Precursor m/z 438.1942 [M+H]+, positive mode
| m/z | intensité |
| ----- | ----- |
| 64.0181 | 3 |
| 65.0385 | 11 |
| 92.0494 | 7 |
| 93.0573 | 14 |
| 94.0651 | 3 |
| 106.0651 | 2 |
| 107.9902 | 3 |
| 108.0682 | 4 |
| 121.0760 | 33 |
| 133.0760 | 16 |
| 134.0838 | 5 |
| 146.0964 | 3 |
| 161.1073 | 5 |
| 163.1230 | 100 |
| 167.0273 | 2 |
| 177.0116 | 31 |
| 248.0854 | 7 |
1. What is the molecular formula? C23H27N5O2S
2. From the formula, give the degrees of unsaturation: 13
3. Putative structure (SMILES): c1(C)nsc2ncc(C(=O)NC(CCC)C(=O)Nc3cccc(N4CCCC4)c3)cc12
4. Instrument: Orbitrap ID-X, MSn scans merged into one pseudo-MS2
5. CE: merged NCE 15/20/40/60
